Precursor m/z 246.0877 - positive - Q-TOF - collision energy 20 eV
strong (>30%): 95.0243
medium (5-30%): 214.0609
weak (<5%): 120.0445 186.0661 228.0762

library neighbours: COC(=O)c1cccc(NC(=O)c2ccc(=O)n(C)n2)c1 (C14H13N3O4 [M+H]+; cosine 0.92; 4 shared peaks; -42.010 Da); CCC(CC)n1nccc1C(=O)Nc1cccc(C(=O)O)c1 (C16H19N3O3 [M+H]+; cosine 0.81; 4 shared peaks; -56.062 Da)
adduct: [M+H]+
formula: C12H11N3O3
fragments: 214.0609 C11H8N3O2+; 95.0243 C4H3N2O+
neutral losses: CH4O (methanol) to 214.0609
groups: ester, amide, methoxy, benzene ring, pyrazole
smiles: COC(=O)c1cccc(NC(=O)c2cc[nH]n2)c1
